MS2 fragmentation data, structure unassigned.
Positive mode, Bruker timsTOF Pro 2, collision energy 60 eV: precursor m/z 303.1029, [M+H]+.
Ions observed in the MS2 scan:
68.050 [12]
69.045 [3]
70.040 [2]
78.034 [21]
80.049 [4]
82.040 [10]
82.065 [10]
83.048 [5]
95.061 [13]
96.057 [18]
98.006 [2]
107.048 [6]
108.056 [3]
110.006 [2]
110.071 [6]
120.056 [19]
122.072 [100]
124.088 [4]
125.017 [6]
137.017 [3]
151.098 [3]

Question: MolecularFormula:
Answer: C13H14N6OS
Question: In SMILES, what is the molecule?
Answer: c1ccsc1-c1noc(CNC2CCc3ncnn3C2)n1
